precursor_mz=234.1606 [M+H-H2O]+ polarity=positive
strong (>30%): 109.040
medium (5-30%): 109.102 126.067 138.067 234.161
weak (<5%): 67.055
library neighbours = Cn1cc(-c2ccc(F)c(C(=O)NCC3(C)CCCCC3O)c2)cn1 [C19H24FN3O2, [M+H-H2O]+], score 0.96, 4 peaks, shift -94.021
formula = C13H21N3O2
smiles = C1CCCC(O)(CNC(=O)c2cnn(C)c2)CC1
name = N-[(1-hydroxycycloheptyl)methyl]-1-methyl-1H-pyrazole-4-carboxamide
instrument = Bruker timsTOF Pro 2
collision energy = 20 eV
ccs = 156.4
